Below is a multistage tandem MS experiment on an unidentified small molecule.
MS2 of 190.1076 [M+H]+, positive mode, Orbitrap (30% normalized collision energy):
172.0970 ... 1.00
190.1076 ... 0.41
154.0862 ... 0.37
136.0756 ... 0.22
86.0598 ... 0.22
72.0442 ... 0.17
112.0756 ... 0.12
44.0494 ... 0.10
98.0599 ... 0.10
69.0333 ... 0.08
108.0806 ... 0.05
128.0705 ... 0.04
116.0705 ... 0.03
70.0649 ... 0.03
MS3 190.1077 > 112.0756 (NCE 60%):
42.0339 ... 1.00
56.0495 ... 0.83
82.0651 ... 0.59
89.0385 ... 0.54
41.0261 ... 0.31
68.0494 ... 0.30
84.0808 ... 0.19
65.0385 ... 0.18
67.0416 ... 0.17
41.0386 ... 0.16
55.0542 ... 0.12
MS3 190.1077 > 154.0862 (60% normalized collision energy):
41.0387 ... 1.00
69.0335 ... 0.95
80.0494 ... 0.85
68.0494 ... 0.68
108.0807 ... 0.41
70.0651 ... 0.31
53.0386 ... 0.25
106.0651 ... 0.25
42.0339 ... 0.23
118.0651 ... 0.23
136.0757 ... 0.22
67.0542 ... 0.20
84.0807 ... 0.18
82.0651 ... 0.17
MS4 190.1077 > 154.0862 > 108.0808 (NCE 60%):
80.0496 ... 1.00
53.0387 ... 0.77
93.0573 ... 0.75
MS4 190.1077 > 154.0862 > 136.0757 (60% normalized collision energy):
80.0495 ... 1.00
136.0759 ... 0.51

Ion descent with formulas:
C8H16NO4+ -(C2H6O3)-> C6H10NO+
C8H16NO4+ -(H4O2)-> C8H12NO2+ -(CH2O2)-> C7H10N+
C8H16NO4+ -(H4O2)-> C8H12NO2+ -(H2O)-> C8H10NO+
{"formula": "C8H15NO4", "class": "Organoheterocyclic compounds / Indolizidines", "name": "castanospermine", "smiles": "C1(O)C(O)CN2CCC(O)C2C1O"}
